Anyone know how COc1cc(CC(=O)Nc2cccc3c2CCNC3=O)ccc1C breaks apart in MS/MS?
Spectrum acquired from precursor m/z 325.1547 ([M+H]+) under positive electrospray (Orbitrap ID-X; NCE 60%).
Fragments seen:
79.0539 7 C6H7+
91.0539 8 C7H7+
95.0488 3
103.0538 10 C8H7+
105.0695 17 C8H9+
118.0648 26 C8H8N+
120.0566 10 C8H8O+
120.0804 31 C8H10N+
135.0801 100 C9H11O+
146.0597 8 C9H8NO+
163.0863 4 C9H11N2O+
